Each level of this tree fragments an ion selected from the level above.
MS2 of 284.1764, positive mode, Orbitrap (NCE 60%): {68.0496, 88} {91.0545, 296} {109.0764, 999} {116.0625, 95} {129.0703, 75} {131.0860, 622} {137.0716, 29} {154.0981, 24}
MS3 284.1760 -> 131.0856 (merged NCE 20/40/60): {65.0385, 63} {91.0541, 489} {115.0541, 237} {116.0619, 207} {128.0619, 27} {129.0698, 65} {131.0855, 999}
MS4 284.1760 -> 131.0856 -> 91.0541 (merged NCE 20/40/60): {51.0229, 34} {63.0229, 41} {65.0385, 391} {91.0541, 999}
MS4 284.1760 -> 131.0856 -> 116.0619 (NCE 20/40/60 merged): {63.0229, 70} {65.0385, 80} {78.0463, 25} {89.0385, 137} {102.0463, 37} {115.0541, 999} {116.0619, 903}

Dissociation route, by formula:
C17H22N3O+ -(C7H11N3O)-> C10H11+ -(C3H4)-> C7H7+
C17H22N3O+ -(C7H11N3O)-> C10H11+ -(CH3)-> C9H8+
Ionization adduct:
[M+H]+
Formula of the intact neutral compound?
C17H21N3O
Report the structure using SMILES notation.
Cc1ccc2c(c1)CCC2NC(=O)Cc1c(C)n[nH]c1C
